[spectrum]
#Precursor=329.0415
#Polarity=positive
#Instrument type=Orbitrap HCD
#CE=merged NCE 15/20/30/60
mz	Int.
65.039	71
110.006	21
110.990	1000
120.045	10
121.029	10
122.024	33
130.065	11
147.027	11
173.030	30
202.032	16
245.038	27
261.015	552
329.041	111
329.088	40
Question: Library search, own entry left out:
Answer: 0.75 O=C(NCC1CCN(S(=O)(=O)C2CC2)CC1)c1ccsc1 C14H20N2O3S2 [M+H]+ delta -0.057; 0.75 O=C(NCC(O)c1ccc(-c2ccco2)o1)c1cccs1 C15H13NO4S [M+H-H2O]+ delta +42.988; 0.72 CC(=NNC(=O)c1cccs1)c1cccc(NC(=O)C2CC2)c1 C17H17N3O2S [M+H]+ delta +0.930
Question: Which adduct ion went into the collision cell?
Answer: [M+H]+
Question: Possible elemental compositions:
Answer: C16H12N2O2S2 (+0.6 ppm), C10H9ClF4N4O2 (-2.4 ppm), C10H15Cl2FN4OS (+4.4 ppm); 57 CHNOPSFCl formulas within 5 ppm
Question: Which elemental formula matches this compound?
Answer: C16H12N2O2S2
Question: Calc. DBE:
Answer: 12
Question: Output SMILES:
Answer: O=C(c1cccs1)N1N=C(c2cccs2)CC1c1ccco1
